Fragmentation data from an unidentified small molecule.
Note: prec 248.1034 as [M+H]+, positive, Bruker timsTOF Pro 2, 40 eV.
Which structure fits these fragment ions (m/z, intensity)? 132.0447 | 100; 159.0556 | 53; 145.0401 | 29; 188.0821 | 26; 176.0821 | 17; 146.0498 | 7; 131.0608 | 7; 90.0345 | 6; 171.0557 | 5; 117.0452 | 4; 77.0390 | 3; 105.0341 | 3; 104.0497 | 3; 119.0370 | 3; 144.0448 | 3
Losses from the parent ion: C2H4O2 (acetic acid) to 188.0821. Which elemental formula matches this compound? C12H13N3O3. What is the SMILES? CN(CCC(=O)O)c1nc2ccccc2c(=O)[nH]1.
